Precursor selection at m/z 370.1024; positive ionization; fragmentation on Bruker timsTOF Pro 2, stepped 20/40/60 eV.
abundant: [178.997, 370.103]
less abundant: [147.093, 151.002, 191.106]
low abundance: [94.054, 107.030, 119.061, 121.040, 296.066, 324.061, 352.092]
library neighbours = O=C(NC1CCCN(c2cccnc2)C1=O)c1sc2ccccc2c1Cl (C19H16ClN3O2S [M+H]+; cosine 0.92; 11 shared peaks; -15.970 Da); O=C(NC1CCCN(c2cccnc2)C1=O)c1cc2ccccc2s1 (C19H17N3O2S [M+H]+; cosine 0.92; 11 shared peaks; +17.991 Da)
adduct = [M+H]+
formula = C19H16FN3O2S
precursor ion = C19H17FN3O2S+
fragments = 324.061 C17H11FN3OS+; 296.066 C16H11FN3S+; 178.997 C9H4FOS+; 151.002 C8H4FS+
smiles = O=C(NC1CCCN(c2cccnc2)C1=O)c1cc2cc(F)ccc2s1
